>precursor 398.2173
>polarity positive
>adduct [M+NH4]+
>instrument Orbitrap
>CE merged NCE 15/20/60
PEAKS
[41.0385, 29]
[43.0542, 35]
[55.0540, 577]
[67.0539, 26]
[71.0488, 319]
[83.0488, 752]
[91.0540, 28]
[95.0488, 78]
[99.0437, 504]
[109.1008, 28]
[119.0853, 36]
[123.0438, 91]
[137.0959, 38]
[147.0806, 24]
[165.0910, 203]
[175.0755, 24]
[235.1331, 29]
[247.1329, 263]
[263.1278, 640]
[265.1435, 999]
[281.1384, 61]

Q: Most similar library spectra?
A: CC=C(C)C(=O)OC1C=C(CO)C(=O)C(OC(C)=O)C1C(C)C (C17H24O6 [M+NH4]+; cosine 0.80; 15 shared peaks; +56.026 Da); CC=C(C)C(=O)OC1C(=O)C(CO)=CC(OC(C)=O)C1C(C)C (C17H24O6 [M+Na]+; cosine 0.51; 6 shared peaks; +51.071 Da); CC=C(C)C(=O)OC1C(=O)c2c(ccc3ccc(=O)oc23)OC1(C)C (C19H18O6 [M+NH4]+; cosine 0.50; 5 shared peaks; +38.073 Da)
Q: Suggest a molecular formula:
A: C20H28O7
Q: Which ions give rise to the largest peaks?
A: 265.1435 C15H21O4+; 263.1278 C15H19O4+; 247.1329 C15H19O3+; 165.0910 C10H13O2+; 99.0437 C5H7O2+; 83.0488 C5H7O+; 71.0488 C4H7O+; 55.0540 C4H7+
Q: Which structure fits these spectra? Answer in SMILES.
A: CC=C(C)C(=O)OC1C=C(CO)C(=O)C(OC(=O)C(C)=CCO)C1C(C)C
Q: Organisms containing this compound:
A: Sphaeranthus confertifolius
